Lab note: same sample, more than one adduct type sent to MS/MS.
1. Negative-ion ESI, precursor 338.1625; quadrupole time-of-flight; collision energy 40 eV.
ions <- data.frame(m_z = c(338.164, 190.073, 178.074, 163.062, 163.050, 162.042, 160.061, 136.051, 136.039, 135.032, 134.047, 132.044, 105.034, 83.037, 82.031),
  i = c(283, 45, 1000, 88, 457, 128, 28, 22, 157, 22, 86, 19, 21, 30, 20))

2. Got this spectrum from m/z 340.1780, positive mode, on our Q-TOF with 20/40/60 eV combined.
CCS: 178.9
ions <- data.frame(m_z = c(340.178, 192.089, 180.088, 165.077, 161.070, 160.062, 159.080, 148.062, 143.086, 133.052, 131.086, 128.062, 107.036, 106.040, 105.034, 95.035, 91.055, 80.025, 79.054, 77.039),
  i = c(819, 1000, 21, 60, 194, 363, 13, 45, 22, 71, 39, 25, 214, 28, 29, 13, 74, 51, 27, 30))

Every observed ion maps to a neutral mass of 339.1698 from 338.1625 as [M-H]-; 339.1707 from 340.1780 as [M+H]+.
Predicted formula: C18H21N5O2
Which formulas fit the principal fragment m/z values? from the [M+H]+ precursor, 192.089 C8H10N5O+, 165.077 C7H9N4O+, 160.062 C7H6N5+, 133.052 C6H5N4+, 91.055 C7H7+
Which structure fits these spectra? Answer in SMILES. COCc1cc(NCC2CCOC2c2ccccc2)n2ncnc2n1
